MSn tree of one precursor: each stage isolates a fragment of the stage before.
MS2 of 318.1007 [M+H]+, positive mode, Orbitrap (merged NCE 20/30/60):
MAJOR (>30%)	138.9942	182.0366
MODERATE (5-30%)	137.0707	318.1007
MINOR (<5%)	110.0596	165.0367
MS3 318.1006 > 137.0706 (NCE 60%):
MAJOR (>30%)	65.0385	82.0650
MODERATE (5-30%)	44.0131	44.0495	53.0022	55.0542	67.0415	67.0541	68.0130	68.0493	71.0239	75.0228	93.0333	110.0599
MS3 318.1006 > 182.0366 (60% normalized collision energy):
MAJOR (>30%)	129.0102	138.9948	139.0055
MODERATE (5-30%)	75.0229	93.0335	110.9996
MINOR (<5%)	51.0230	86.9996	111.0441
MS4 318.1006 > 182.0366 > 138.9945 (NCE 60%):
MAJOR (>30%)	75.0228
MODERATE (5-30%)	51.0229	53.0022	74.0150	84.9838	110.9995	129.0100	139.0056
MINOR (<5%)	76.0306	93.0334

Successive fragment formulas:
C16H17ClN3O2+ -(C9H8ClNO)-> C7H9N2O+
C16H17ClN3O2+ -(C7H8N2O)-> C9H9ClNO+ -(C2H5N)-> C7H4ClO+
Formula: C16H16ClN3O2
Smiles: O=C(NCCn1cnc(C2CC2)cc1=O)c1ccc(Cl)cc1
